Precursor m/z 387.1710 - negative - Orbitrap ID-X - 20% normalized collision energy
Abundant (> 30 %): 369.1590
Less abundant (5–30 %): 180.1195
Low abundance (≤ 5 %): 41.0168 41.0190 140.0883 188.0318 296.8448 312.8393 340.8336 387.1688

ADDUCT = [M-H]-
FORMULA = C17H24BF3N2O4
FRAGMENTS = 369.1590 C17H21BF3N2O3-
RDBE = 6
SMILES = C(CC(C)C)(NC(=O)C(C)(C)NC(=O)c1ccccc1C(F)(F)F)B(O)O
